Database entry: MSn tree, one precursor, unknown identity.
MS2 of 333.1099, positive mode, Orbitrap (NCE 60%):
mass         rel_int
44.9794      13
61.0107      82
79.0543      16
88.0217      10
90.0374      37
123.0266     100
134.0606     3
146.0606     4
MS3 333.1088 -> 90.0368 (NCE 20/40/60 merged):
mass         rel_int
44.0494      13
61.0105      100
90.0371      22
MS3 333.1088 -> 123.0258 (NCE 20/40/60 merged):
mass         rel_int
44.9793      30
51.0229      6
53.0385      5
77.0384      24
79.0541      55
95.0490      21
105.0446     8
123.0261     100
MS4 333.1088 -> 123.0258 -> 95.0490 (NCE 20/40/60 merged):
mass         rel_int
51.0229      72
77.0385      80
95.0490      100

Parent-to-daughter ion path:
C17H21N2OS2+ -(C14H13NOS)-> C3H8NS+
C17H21N2OS2+ -(C10H14N2OS)-> C7H7S+
ADDUCT	[M+H]+
FORMULA	C17H20N2OS2
SMILES	C1(c2cccs2)CCN(C(=O)Nc2ccccc2C)CCS1
